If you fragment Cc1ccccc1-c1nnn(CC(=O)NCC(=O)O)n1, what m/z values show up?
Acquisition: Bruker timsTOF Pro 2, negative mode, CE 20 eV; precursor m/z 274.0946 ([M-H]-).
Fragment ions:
strong (>30%): 132.0821 159.0683 [C8H7N4-]
medium (5-30%): 74.0240 [C2H4NO2-] 84.0085 [C3H2NO2-] 85.0406 100.0037 [C3H2NO3-] 116.0503 129.0307 131.0612 134.0615 149.0721 161.0716 199.0616 [C10H7N4O-] 202.0980 274.0966 [C12H12N5O3-]
weak (<5%): 111.0188 188.0823
